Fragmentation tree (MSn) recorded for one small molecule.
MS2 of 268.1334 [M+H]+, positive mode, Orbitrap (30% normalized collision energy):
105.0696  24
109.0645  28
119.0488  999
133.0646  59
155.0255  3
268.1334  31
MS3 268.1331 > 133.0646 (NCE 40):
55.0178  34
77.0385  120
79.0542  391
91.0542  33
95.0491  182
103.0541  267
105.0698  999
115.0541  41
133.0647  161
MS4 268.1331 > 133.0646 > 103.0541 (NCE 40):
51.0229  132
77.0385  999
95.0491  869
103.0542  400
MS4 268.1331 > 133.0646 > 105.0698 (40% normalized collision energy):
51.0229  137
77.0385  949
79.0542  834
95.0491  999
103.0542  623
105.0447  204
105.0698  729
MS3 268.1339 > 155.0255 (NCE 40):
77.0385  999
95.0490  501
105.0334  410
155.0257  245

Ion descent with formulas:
C17H18NO2+ -(C8H9NO)-> C9H9O+ -(CH2O)-> C8H7+
C17H18NO2+ -(C8H9NO)-> C9H9O+ -(CO)-> C8H9+
{"formula": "C17H17NO2", "smiles": "C1(NC(=O)c2cccc(C)c2)COc2ccccc2C1"}
